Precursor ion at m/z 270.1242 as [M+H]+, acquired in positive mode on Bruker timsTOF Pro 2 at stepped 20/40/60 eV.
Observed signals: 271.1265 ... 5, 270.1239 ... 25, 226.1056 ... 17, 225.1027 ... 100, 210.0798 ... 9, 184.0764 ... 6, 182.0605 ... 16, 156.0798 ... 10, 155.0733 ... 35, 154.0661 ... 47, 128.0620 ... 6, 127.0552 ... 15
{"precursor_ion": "C15H16N3O2+", "fragments": "225.1027 C14H13N2O+; 210.0798 C13H10N2O+; 182.0605 C12H8NO+; 155.0733 C11H9N+; 154.0661 C11H8N+", "neutral_losses": "CH3NO (formamide (or NH3 + CO)) to 225.1027", "formula": "C15H15N3O2", "groups": "amide; benzene ring; pyridine", "smiles": "CC(NC(=O)c1cncc(-c2ccccc2)c1)C(N)=O", "name": "(2S)-2-[(5-phenylpyridin-3-yl)formamido]propanamide"}
